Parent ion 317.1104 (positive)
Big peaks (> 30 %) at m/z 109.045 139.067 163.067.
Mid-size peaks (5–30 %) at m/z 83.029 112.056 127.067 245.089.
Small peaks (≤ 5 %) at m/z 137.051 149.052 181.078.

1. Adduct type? [M+H]+
2. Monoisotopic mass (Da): 316.1023
3. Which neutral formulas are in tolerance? C17H14F2N2O2 (+2.5 ppm), C7H15F3N8OS (-3.3 ppm), C11H25ClN2O2S2 (-4.7 ppm); 60 CHNOPSFCl formulas within 10 ppm
4. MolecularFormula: C17H14F2N2O2
5. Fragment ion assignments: 163.067 C9H8FN2+, 139.067 C7H8FN2+, 109.045 C7H6F+
6. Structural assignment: O=C(Cc1cccc(F)c1)N1CCC(=O)Nc2cc(F)ccc21
7. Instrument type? Bruker timsTOF Pro 2
8. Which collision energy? 40 eV
9. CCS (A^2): 170.8
